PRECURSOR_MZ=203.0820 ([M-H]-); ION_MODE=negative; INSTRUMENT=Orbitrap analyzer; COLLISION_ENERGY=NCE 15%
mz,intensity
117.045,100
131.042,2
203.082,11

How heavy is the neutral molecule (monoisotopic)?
204.0899
Neutral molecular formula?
C11H12N2O2
Suggested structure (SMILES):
CC(Cn1cnc2ccccc21)C(=O)O
